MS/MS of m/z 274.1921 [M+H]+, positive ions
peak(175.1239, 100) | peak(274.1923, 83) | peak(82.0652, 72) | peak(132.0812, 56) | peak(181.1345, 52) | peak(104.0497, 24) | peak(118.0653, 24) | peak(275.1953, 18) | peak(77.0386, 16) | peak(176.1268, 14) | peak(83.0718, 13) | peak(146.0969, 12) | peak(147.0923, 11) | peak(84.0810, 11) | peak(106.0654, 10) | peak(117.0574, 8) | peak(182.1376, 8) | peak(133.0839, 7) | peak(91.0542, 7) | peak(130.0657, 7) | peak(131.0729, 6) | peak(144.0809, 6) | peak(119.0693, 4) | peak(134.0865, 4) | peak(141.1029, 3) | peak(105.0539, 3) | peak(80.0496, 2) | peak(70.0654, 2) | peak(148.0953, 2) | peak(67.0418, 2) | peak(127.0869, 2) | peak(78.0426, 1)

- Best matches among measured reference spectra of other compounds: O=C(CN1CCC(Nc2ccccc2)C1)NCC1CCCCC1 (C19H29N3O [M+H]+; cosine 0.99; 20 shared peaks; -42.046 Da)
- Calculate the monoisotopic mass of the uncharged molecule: 273.1841
- Formulas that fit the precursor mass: C16H23N3O (+2.6 ppm), C14H28NO2P (-3.4 ppm), C15H28ClNO (-4.1 ppm); 7 CHNOPSFCl formulas within 10 ppm
- So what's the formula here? C16H23N3O
- Exercise: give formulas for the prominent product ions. 181.1345 C10H17N2O+; 175.1239 C11H15N2+; 132.0812 C9H10N+; 104.0497 C7H6N+; 82.0652 C5H8N+
- Output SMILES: O=C(CN1CCC(Nc2ccccc2)C1)NCC1CC1
- Instrument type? Bruker timsTOF Pro 2
- Collision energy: stepped 20/40/60 eV
- Collision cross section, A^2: 170.1
